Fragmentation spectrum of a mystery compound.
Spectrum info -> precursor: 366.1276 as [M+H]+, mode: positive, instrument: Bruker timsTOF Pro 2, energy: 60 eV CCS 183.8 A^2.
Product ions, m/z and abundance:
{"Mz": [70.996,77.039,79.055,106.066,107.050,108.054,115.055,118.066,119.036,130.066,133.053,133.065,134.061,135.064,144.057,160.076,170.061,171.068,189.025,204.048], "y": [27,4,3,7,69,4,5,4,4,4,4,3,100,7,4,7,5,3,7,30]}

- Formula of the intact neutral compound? C20H19N3O2S
- SMILES: COc1ccccc1-c1nc(CN2c3ccccc3CC2C(N)=O)cs1
